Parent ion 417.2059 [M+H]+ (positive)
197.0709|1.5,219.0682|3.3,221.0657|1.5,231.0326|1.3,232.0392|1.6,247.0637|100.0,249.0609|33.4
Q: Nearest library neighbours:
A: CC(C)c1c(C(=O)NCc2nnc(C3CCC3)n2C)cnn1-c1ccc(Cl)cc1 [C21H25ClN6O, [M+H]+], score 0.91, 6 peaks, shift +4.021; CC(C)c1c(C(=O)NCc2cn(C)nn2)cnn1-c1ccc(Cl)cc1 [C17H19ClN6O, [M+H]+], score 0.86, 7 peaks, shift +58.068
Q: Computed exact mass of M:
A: 416.1979
Q: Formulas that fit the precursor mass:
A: C22H29ClN4O2 (+1.7 ppm), C13H33N6O5PS (+3.7 ppm), C11H29ClN10O5 (-5.9 ppm); 115 CHNOPSFCl formulas within 10 ppm
Q: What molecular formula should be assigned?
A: C22H29ClN4O2
Q: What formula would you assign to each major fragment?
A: 247.0637 C13H12ClN2O+, 219.0682 C12H12ClN2+
Q: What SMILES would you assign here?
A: CC(C)C(=O)N1CCC(NC(=O)c2cnn(-c3cccc(Cl)c3)c2C(C)C)CC1
Q: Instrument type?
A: Bruker timsTOF Pro 2
Q: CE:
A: 40 eV
Q: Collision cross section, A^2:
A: 207.1
